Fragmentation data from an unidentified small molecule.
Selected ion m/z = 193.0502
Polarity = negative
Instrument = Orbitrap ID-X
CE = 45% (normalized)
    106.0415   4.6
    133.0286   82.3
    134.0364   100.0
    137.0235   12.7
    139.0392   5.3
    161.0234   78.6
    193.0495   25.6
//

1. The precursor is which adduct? [M-H]-
2. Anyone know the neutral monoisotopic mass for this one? 194.0579
3. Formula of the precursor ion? C10H9O4-
4. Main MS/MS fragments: 161.0234 C9H5O3-, 134.0364 C8H6O2-, 133.0286 C8H5O2-
5. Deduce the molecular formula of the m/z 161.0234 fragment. C9H5O3-
6. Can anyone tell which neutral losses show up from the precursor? CH4O (methanol) to 161.0234
7. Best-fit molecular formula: C10H10O4
8. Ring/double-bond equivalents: 6
9. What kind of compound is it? Cinnamic acids and derivatives
10. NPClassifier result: Shikimates and Phenylpropanoids > Phenylpropanoids (C6-C3) > Cinnamic acids and derivatives
11. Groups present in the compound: ester, phenol, methoxy, benzene ring
12. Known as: Methyl caffeate
13. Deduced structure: COC(=O)C=Cc1ccc(O)c(O)c1
